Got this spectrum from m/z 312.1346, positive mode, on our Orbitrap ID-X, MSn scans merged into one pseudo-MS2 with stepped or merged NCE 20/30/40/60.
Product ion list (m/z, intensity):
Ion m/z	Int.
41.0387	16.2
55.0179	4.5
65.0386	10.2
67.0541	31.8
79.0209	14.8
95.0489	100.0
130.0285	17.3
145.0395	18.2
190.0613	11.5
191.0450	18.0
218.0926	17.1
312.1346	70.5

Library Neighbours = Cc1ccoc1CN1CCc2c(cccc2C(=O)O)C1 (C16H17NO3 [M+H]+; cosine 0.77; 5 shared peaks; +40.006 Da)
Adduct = [M+H]+
Neutral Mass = 311.1270
Formula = C17H17N3O3
Fragments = 145.0395 C8H5N2O+, 95.0489 C6H7O+, 67.0541 C5H7+
Smiles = CCn1nc(C(=O)NC(C)c2ccco2)c2ccccc2c1=O
